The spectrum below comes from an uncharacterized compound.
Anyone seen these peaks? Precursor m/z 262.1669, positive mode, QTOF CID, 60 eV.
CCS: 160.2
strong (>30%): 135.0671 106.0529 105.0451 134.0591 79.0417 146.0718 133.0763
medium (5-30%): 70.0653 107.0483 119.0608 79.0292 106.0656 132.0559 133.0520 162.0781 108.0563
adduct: [M+H]+
formula: C13H19N5O
smiles: Cc1nc2ccc(N3CCCC3C(C)(C)O)nn2n1
